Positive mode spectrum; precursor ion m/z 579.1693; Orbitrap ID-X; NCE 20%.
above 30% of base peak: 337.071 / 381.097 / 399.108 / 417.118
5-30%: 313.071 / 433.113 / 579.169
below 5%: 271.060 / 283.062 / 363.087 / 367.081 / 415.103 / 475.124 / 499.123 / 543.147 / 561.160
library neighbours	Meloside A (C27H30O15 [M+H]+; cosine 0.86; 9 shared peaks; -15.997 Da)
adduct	[M+H]+
candidate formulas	C29H30ClF3N2O3S (+0.4 ppm), C27H30O14 (-2.6 ppm), C17H35N6O10PS2 (+4.6 ppm); 401 CHNOPSFCl formulas within 5 ppm
formula	C27H30O14
neutral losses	C6H10O5 (an anhydrohexose) to 417.118; C6H12O6 (a hexose) to 399.108
smiles	CC1OC(Oc2cc(O)c3c(=O)cc(-c4ccc(O)cc4)oc3c2C2OC(CO)C(O)C(O)C2O)C(O)C(O)C1O
